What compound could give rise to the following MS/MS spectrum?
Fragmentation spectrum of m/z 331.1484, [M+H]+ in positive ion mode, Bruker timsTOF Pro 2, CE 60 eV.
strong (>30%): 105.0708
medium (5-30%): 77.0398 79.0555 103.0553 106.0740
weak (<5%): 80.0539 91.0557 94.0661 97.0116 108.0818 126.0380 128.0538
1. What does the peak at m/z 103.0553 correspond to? C8H7+
2. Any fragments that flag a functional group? 91.0557 = benzyl/tropylium, 77.0398 = phenyl
3. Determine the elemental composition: C18H22N2O2S
4. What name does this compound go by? N-[(1R)-1-phenylethyl]-2-{[(4,5,6,7-tetrahydro-1,2-benzoxazol-3-yl)methyl]sulfanyl}acetamide
5. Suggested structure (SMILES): CC(NC(=O)CSCc1noc2c1CCCC2)c1ccccc1
